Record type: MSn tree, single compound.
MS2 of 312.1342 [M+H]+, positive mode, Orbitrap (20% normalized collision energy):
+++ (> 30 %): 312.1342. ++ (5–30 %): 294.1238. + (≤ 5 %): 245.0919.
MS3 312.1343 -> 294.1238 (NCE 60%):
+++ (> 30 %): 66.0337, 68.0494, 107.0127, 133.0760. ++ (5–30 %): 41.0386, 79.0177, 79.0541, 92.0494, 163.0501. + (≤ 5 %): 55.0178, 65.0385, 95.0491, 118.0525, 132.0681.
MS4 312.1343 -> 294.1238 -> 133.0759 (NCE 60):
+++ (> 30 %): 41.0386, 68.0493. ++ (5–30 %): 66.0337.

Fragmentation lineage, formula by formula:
C17H18N3O3+ -(H2O)-> C17H16N3O2+ -(C9H7NO2)-> C8H9N2+
Which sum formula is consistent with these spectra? C17H17N3O3
Please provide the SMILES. c1(NC(=O)c2cc(C)nc(C3CC3)n2)ccc2c(c1)OCCO2
